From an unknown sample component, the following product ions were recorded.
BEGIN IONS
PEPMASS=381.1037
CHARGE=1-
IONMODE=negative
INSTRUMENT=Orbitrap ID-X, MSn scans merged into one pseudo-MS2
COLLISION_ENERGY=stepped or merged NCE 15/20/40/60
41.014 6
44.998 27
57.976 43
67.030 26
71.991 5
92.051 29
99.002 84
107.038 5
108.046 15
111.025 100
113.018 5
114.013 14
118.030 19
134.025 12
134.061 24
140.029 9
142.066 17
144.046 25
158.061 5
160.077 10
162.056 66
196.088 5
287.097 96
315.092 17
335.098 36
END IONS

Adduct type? [M+HCOO]-. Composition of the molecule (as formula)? C15H17FN4O2S. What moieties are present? amide; benzene ring; aryl fluoride. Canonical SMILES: Cc1nnc(N2CC(NC(=O)C(C)Oc3ccccc3F)C2)s1.
